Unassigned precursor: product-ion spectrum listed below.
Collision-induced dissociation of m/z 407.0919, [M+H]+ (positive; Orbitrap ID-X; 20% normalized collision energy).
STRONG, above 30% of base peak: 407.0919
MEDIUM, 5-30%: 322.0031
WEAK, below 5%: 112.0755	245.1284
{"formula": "C20H20Cl2N2O3", "smiles": "O=C(COc1ccc(Cl)cc1Cl)Nc1ccc(C(=O)N2CCCCC2)cc1"}
